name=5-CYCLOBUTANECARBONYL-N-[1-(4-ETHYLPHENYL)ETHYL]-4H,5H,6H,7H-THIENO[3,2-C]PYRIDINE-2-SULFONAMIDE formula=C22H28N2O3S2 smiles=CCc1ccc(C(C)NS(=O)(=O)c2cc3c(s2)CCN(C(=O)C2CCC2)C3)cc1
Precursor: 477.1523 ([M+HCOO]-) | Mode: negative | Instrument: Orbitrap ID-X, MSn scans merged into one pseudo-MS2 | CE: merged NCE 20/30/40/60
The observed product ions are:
5-30%	98.0611 [C5H8NO-], 192.0486 [C10H10NOS-], 284.0417 [C12H14NO3S2-]
30-100%	63.9622 [O2S-], 109.0117 [C6H5S-], 146.0973 [C10H12N-], 220.0798 [C12H14NOS-], 431.1467 [C22H27N2O3S2-]
